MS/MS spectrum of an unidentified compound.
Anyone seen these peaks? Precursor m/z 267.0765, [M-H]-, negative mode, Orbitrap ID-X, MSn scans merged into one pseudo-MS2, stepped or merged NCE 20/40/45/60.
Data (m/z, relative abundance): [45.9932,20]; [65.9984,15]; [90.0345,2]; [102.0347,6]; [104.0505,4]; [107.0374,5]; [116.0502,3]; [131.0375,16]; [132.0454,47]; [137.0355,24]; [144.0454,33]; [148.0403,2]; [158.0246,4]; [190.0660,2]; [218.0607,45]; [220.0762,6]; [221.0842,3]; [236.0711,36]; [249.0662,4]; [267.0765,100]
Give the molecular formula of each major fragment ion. 236.0711 C15H10NO2-; 144.0454 C9H6NO-; 137.0355 C6H5N2O2-; 132.0454 C8H6NO-; 45.9932 NO2-
Write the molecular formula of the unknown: C15H12N2O3
What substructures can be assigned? ketone; aniline nitrogen; nitro; benzene ring
SMILES: O=C(C=CNc1cccc([N+](=O)[O-])c1)c1ccccc1
